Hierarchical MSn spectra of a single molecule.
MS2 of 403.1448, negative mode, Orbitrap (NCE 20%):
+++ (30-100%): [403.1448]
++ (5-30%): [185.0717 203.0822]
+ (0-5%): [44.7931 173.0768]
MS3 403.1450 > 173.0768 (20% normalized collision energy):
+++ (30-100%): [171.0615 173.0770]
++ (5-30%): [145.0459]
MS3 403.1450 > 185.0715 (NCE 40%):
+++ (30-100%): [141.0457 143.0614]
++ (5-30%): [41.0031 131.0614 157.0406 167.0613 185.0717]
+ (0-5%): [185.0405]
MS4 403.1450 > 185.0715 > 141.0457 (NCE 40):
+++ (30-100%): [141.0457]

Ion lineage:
C24H20FN2O3- -(C12H10N2O3)-> C12H10F-
C24H20FN2O3- -(C13H11FO2)-> C11H9N2O- -(C2H4O)-> C9H5N2-
Which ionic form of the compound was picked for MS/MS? [M-H]-. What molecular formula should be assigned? C24H21FN2O3. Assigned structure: CC(C(=O)Nc1cc(C#N)ccc1CCCC(=O)O)c1ccc(F)c2ccccc12. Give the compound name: ONO-AE3-208.
